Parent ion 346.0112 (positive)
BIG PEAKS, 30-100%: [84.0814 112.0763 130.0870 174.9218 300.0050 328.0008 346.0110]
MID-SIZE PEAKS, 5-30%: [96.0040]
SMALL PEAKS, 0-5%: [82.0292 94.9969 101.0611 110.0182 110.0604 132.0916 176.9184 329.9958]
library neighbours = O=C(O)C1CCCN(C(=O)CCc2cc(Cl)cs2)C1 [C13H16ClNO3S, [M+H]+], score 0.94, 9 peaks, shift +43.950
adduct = [M+H]+
formula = C13H16BrNO3S
diagnostic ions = 84.0814 = tetrahydropyridinium (piperidine type)
smiles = O=C(O)C1CCCN(C(=O)CCc2cc(Br)cs2)C1
instrument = Bruker timsTOF Pro 2
collision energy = stepped 20/40/60 eV
ccs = 157.3
